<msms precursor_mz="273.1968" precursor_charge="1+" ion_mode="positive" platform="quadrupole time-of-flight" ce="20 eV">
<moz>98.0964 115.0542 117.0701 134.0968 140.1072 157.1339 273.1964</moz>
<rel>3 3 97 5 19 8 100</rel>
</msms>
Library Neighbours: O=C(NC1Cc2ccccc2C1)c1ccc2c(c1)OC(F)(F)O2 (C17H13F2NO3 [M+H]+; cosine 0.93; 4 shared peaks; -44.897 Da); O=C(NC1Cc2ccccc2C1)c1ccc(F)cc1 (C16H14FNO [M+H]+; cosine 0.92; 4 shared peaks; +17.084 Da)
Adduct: [M+H]+
Formula: C17H24N2O
Fragments: 157.1339 C8H17N2O+; 140.1072 C8H14NO+; 117.0701 C9H9+
Smiles: N(C(C)=O)C1CCC(NCC2Cc3ccccc32)CC1
Name: N-{4-[({bicyclo[4.2.0]octa-1,3,5-trien-7-yl}methyl)amino]cyclohexyl}acetamide
